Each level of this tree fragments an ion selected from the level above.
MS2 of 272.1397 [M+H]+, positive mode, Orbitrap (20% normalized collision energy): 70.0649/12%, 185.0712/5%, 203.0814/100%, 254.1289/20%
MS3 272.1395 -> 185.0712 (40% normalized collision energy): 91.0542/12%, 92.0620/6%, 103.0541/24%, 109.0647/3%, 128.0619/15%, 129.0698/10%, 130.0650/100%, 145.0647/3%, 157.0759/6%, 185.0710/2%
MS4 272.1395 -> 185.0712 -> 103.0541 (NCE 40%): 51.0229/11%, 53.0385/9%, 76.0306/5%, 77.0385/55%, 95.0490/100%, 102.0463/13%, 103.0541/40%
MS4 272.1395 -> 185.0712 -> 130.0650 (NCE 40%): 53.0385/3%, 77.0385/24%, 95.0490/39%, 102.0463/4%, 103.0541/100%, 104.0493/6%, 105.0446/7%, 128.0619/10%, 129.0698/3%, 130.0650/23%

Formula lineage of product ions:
C15H18N3O2+ -(C4H9NO)-> C11H9N2O+ -(C2HNO)-> C9H8N+
{"formula": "C15H17N3O2", "smiles": "Cc1ccc(-c2cc(C(=O)NC3(CO)CC3)[nH]n2)cc1"}
